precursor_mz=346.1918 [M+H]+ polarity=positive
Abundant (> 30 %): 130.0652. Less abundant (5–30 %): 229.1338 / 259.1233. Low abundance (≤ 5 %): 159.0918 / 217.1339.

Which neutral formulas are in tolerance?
C16H28ClF4N (-0.3 ppm), C22H23N3O (+1.2 ppm), C19H24FN3O2 (-2.1 ppm), C14H27N5O3S (+3.1 ppm), C12H29FN3O5P (+4.7 ppm); 21 CHNOPSFCl formulas within 5 ppm
Formula:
C22H23N3O
Best-matching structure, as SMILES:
CCCC(=O)N(Cc1cccc2[nH]ccc12)Cc1cccc2[nH]ccc12
Which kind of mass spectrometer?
Orbitrap ID-X
CE:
20% (normalized)
